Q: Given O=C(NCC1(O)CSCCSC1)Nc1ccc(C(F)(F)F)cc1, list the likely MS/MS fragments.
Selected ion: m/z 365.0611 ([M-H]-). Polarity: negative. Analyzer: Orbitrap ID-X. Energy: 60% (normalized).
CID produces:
41.9980 (100), 160.0372 (95), 58.9955 (22)
